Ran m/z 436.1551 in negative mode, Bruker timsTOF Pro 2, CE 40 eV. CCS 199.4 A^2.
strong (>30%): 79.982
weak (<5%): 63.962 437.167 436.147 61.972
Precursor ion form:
[M-H]-
Top-ranked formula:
C20H27N3O6S
What's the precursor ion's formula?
C20H26N3O6S-
Which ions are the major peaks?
79.982 H2NO2S-, 63.962 O2S-
Structure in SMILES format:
COc1cccc(OCCN2CCN(C(=O)c3c(C)oc(C)c3S(N)(=O)=O)CC2)c1
